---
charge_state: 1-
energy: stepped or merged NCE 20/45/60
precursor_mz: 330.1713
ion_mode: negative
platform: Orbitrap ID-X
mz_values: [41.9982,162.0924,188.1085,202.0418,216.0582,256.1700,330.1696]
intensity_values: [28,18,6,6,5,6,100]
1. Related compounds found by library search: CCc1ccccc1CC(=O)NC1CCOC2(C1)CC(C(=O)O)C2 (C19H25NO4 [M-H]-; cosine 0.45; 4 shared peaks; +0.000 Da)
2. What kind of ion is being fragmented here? [M-H]-
3. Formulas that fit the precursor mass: C19H25NO4 (+0.7 ppm), C12H22F5N5 (-2.9 ppm), C20H21N5 (-3.4 ppm); 15 CHNOPSFCl formulas within 5 ppm
4. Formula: C19H25NO4
5. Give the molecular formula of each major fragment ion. 256.1700 C17H22NO-, 188.1085 C12H14NO-, 162.0924 C10H12NO-, 41.9982 CNO-
6. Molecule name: 8-[2-(propan-2-yl)benzamido]-5-oxaspiro[3.5]nonane-2-carboxylic acid
7. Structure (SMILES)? CC(C)c1ccccc1C(=O)NC1CCOC2(C1)CC(C(=O)O)C2
